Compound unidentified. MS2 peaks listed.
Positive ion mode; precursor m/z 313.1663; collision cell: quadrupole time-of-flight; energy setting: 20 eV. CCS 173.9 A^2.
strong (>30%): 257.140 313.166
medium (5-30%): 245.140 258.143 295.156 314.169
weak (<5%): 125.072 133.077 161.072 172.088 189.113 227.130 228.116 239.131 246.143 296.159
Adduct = [M+H]+
Formula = C17H20N4O2
Smiles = CC1CN(Cc2noc(C3CC3)n2)c2ccccc2N(C)C1=O
